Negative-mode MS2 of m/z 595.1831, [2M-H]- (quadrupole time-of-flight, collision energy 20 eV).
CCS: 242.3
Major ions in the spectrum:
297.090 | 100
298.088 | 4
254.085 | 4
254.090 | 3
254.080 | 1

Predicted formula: C16H14N2O4
Which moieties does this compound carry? carboxylic acid; amide; benzene ring
Please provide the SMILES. NC(=O)C(NC(=O)c1ccc(C(=O)O)cc1)c1ccccc1
Which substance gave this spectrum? 4-{[carbamoyl(phenyl)methyl]carbamoyl}benzoic acid
